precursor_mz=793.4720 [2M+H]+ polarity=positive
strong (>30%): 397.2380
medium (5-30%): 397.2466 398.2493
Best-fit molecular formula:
C23H29FN4O
MS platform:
Bruker timsTOF Pro 2
Energy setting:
20 eV
Collision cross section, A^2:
281.7
